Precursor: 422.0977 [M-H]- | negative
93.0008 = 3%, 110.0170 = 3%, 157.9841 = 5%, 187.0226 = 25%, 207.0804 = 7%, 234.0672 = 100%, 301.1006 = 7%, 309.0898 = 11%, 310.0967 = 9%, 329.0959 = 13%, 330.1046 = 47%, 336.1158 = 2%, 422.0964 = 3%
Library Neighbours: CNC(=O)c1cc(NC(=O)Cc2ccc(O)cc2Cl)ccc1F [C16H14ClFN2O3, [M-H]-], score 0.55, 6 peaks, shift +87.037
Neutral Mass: 423.1053
Formula: C22H18FN3O3S
Fragments: 330.1046 C20H13FN3O-; 310.0967 C20H12N3O-; 234.0672 C14H8N3O-
Smiles: CCS(=O)(=O)c1ccc(F)c(C(=O)Nc2ccc(-c3nc4ccccc4[nH]3)cc2)c1
Instrument: Bruker timsTOF Pro 2
Collision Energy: 40 eV
Ccs: 200.9
